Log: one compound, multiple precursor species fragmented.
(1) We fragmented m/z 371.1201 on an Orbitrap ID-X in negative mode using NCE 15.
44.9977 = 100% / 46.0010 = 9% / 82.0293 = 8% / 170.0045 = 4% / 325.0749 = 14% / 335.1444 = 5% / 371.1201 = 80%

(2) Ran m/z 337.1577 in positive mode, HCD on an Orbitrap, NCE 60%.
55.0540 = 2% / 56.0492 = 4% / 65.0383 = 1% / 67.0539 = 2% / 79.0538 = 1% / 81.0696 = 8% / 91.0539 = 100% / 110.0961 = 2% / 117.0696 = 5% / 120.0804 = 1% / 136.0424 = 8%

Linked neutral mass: 336.1507 from 371.1201 as [M+Cl]-, 336.1504 from 337.1577 as [M+H]+
FORMULA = C17H24N2O3S
FRAGMENTS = from the [M+H]+ precursor, 136.0424 C4H10NO2S+, 117.0696 C9H9+, 91.0539 C7H7+, 81.0696 C6H9+, 56.0492 C3H6N+
SMILES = O=C(NC(c1ccccc1)C1CCCC1)N1CCS(=O)(=O)CC1
